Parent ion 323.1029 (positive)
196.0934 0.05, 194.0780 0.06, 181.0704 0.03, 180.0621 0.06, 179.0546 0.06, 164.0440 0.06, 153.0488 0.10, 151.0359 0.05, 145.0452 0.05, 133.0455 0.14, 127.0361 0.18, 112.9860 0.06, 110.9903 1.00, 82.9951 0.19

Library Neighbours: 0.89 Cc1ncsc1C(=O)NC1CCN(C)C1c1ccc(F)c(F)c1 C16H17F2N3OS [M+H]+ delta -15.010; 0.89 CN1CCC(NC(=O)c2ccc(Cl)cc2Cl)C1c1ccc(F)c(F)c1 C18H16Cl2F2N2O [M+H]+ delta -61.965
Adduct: [M+H]+
Candidate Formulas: C16H16F2N2OS (+1.5 ppm), C11H11F5N6 (-2.8 ppm), C11H19FN4O2S2 (+7.1 ppm), C8H13ClF2N10 (-7.8 ppm), C14H20ClFO5 (-8.4 ppm); 72 CHNOPSFCl formulas within 10 ppm
Formula: C16H16F2N2OS
Smiles: CN1CCC(NC(=O)c2ccsc2)C1c1ccc(F)c(F)c1
Instrument: Bruker timsTOF Pro 2
Collision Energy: 60 eV
Ccs: 175.2
